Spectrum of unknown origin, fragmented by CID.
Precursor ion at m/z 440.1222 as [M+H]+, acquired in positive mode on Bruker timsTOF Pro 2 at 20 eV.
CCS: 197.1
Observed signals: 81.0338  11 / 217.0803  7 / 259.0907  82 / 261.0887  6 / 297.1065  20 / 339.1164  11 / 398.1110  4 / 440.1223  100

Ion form [M+H]+; neutral M computed as 440.1222 - 1.0073 = 439.1149.
Candidates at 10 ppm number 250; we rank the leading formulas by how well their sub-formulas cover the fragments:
C14H19F2N5O9 -0.4 ppm, 100%
C19H22ClN3O7 +0.7 ppm, 100%
C18H14FN9O4 -0.8 ppm, 100%
C18H22N3O8P +1.1 ppm, 100%
C21H21N5O2S2 +2.9 ppm, 100%
Peak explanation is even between C21H21N5O2S2 and C14H19F2N5O9. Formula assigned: C21H21N5O2S2 (+2.9 ppm, RDBE 14).
Fragment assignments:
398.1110 C19H20N5OS2+, loss of ketene (C2H2O)
259.0907 C14H15N2OS+, loss of C7H7N3OS
217.0803 C12H13N2S+, loss of C9H9N3O2S
81.0338 C5H5O+, loss of C16H17N5OS2
Cleaved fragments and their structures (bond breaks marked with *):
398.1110 *N(c1nc(CSc2nncn2Cc2ccco2)cs1)c1ccccc1CC
259.0907 *Cc1csc(N(C(C)=O)c2ccccc2CC)n1
217.0803 *Cc1csc(N(*)c2ccccc2CC)n1
81.0338 *Cc1ccco1
Match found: C21H21N5O2S2 / CCc1ccccc1N(C(C)=O)c1nc(CSc2nncn2Cc2ccco2)cs1
